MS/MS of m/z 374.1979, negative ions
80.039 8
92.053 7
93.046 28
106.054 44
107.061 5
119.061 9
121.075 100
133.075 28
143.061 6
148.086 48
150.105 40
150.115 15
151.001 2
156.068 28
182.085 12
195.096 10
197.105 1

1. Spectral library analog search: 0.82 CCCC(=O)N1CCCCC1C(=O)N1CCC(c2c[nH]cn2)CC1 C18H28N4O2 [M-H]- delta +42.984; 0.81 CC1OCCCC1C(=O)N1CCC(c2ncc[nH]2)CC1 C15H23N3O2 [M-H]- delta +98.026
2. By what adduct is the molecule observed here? [M-H]-
3. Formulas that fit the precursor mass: C12H31FN5O5P (+1.3 ppm), C22H25N5O (-2.0 ppm), C11H27F2N7O5 (+2.7 ppm), C19H26FN5O2 (-5.0 ppm), C20H30N3O2P (-6.4 ppm); 45 CHNOPSFCl formulas within 10 ppm
4. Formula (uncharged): C22H25N5O
5. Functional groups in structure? amide, benzene ring, piperidine, imidazole, pyrazole
6. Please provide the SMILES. O=C(C1CCn2c(cnc2-c2ccccc2)C1)N1CCC(c2ccn[nH]2)CC1
7. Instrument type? Bruker timsTOF Pro 2
8. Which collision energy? 60 eV
9. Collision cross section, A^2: 197.3
